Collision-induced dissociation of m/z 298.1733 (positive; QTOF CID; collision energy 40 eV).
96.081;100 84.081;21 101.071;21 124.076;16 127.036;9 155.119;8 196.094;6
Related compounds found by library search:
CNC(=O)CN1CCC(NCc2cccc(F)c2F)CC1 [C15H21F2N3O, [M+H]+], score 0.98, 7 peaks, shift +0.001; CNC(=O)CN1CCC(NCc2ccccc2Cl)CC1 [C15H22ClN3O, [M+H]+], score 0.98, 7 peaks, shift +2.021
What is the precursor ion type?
[M+H]+
Anyone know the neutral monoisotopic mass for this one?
297.1653
What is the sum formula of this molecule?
C15H21F2N3O
Peak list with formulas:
127.036 C7H5F2+, 124.076 C7H10NO+, 101.071 C4H9N2O+, 96.081 C6H10N+, 84.081 C5H10N+
SMILES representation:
CNC(=O)CN1CCC(NCc2c(F)cccc2F)CC1
